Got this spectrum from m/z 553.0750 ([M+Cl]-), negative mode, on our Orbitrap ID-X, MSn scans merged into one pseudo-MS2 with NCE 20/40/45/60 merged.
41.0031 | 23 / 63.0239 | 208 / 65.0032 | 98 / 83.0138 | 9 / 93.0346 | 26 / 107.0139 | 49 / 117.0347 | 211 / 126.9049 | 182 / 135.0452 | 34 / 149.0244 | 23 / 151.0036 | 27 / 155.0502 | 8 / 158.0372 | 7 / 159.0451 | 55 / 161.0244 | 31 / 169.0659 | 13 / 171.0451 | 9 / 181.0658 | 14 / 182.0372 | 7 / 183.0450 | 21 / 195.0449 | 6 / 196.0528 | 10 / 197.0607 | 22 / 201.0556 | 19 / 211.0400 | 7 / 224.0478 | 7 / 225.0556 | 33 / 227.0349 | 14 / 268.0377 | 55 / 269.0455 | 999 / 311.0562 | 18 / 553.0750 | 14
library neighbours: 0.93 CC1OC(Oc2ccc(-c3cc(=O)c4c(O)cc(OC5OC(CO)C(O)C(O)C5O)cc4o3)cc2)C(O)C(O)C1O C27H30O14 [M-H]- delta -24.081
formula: C24H22O13
rdbe: 14
groups: carboxylic acid; ester; phenol; alcohol; glycoside; benzene ring
smiles: C(C(=O)O)C(=O)OCC1OC(Oc2cc(O)c3c(=O)cc(-c4ccc(O)cc4)oc3c2)C(O)C(O)C1O
name: 6''-Malonylcosmosiin
reported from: Chrysanthemum x morifolium
